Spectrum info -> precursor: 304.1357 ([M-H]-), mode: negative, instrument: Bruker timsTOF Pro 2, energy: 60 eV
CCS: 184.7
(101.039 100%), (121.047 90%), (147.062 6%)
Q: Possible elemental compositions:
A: C17H20FNO3 (+0.8 ppm), C7H21F2N7O2S (-5.2 ppm), C15H20ClN5 (+7.4 ppm); 26 CHNOPSFCl formulas within 10 ppm
Q: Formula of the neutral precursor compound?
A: C17H20FNO3
Q: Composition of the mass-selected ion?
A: C17H19FNO3-
Q: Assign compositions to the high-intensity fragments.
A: 147.062 C10H8F-; 121.047 C8H6F-; 101.039 C8H5-
Q: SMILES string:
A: CC1(C(=O)O)CCN(C(=O)C2(c3cccc(F)c3)CCC2)C1
